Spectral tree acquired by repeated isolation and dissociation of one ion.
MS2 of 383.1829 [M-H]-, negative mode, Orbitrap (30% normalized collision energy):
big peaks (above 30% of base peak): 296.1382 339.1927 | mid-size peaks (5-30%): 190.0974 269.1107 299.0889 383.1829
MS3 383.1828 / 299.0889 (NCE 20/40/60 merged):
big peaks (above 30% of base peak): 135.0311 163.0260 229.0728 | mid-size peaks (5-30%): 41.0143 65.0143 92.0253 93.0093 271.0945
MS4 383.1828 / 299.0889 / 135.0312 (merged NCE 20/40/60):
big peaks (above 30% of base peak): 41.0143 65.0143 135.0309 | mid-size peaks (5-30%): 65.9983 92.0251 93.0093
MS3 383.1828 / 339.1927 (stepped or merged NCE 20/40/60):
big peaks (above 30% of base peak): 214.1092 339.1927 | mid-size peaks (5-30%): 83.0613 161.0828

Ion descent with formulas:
C19H23N6O3-, minus CO2 gives C18H23N6O-
Which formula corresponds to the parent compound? C19H24N6O3. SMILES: CCn1c(N2CCC(c3nc(C(C)C)no3)CC2)nc2cc(C(=O)O)cnc21. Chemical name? 3-ethyl-2-{4-[3-(propan-2-yl)-1,2,4-oxadiazol-5-yl]piperidin-1-yl}-3H-imidazo[4,5-b]pyridine-6-carboxylic acid.
